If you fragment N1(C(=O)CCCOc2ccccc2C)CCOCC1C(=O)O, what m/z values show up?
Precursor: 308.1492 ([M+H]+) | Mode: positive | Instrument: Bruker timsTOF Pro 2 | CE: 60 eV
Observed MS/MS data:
77.039 6; 79.055 3; 84.045 11; 86.061 100; 87.045 3; 91.054 32; 93.070 3; 105.071 4; 112.040 7; 115.054 8; 116.063 7; 121.066 26; 128.063 4; 130.050 38; 131.086 5; 132.065 3; 141.071 4; 144.058 9; 154.086 2; 200.093 11
Ion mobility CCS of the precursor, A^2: 172.9
